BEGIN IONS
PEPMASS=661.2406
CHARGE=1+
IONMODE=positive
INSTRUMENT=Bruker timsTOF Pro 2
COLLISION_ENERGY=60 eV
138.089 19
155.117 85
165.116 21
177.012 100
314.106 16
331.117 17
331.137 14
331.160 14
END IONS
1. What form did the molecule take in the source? [2M+H]+
2. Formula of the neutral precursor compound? C16H18N4O2S
3. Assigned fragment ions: 177.012 C8H5N2OS+, 155.117 C8H15N2O+
4. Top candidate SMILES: NC(=O)C12CCCC1CN(C(=O)c1c[nH]nc1-c1ccsc1)C2
